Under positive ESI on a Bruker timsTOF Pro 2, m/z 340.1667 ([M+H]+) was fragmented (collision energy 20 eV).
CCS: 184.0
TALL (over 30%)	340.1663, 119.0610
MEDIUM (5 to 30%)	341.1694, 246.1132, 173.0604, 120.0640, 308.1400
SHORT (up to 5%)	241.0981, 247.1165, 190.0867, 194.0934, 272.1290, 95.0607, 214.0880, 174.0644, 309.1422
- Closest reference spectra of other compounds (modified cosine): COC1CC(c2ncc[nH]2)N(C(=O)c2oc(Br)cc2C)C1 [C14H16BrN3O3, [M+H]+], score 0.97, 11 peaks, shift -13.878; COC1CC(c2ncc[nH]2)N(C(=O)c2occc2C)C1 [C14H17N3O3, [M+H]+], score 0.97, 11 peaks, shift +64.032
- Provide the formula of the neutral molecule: C19H21N3O3
- Can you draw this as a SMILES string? CCc1c(C(=O)N2CC(OC)CC2c2ncc[nH]2)oc2ccccc12
